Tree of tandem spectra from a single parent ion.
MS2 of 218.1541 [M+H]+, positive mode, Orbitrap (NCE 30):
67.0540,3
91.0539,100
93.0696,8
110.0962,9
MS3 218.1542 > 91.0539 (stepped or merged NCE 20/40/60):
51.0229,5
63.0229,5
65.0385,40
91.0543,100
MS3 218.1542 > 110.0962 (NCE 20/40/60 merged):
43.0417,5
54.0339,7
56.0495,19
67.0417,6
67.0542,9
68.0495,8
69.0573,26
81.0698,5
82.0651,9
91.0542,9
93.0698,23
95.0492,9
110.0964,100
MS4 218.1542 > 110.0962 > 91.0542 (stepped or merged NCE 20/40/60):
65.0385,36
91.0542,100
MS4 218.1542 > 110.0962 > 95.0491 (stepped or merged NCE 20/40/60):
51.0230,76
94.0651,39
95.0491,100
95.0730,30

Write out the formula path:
C14H20NO+ -(C7H13NO)-> C7H7+
C14H20NO+ -(C7H8O)-> C7H12N+ -(H5N)-> C7H7+
FORMULA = C14H19NO
SMILES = NC1C2CCCC2C1OCc1ccccc1
NAME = 7-(benzyloxy)bicyclo[3.2.0]heptan-6-amine
